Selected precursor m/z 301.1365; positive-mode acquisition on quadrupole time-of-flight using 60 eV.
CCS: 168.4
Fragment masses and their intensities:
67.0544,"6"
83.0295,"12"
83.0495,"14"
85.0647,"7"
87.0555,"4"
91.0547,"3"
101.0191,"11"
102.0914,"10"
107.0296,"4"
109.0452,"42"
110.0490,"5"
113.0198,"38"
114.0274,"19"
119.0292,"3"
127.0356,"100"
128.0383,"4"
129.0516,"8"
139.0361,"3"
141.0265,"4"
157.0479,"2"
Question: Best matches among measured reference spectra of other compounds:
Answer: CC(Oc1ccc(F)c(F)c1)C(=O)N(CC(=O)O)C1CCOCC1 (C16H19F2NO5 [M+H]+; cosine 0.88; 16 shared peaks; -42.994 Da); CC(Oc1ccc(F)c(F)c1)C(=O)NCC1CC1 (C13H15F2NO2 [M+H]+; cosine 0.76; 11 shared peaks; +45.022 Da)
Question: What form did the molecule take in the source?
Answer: [M+H]+
Question: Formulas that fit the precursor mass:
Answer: C14H18F2N2O3 (+2.2 ppm), C12H23F2O4P (-3.3 ppm), C18H21O2P (+4.4 ppm), C22H17F (-7.3 ppm), C7H21FN8S2 (-7.5 ppm); 37 CHNOPSFCl formulas within 10 ppm
Question: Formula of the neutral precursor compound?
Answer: C14H18F2N2O3
Question: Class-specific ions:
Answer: 109.0452 = fluorobenzyl
Question: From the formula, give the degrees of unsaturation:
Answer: 6
Question: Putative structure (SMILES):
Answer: O=C(NCCOc1ccc(F)c(F)c1)NCC1CCOC1
